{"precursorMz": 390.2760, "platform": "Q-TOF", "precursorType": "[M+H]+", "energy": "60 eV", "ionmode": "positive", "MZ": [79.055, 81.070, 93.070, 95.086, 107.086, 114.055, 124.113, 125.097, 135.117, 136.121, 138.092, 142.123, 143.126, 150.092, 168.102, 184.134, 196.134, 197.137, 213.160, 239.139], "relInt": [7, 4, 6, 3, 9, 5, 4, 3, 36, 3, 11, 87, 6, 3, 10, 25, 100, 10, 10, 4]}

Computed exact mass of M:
389.2678
Precursor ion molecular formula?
C22H36N3O3+
Base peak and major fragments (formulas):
196.134 C11H18NO2+; 184.134 C10H18NO2+; 142.123 C8H16NO+; 138.092 C8H12NO+; 135.117 C10H15+
Formula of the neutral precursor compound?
C22H35N3O3
Structure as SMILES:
O=C(NCCC(=O)N1CCC2(CCCOC2)C1)NC12CC3CC(CC(C3)C1)C2
Common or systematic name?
1-(adamantan-1-yl)-3-(3-{7-oxa-2-azaspiro[4.5]decan-2-yl}-3-oxopropyl)urea
